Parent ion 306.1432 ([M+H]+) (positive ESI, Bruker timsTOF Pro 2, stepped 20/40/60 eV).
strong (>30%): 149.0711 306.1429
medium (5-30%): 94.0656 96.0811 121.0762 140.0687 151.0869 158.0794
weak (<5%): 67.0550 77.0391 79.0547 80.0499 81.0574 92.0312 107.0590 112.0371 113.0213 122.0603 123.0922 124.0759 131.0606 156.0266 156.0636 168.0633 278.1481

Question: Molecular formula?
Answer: C13H18F3N3O2
Question: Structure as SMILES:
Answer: C(O)(CN(CC)C(=O)c1cncnc1C(C)C)C(F)(F)F
